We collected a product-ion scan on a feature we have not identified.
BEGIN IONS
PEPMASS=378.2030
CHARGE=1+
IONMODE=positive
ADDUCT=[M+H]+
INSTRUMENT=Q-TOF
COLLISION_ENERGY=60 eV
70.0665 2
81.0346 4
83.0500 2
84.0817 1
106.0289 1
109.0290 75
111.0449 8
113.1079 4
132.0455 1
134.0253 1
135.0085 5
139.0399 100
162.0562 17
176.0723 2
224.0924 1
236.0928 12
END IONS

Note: [M+H]+ assumed; M = 378.2030 - 1.0073 = 377.1957 Da.
A 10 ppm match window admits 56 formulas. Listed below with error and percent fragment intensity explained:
C19H27N3O5 +1.7 ppm, 100%
C17H29F2N3O2S +2.3 ppm, 91%
C17H24FN7O2 -4.8 ppm, 100%
C18H28N5O2P -6.2 ppm, 94%
C19H28ClN5O -6.7 ppm, 94%
Result: C19H27N3O5 (+1.7 ppm, RDBE 8). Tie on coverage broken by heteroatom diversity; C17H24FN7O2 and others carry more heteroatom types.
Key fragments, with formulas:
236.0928 C12H14NO4+, loss of C7H14N2O
162.0562 C9H8NO2+, loss of C10H20N2O3
139.0399 C7H7O3+, loss of C12H21N3O2
111.0449 C6H7O2+, loss of C13H21N3O3
109.0290 C6H5O2+, loss of C13H23N3O3
Fragment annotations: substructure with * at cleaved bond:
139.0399 *c1ccoc1CC(=O)OC
Candidate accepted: COC(=O)Cc1occc1C(=O)N1CCCN(CC(=O)N2CCCC2)CC1, C19H27N3O5.
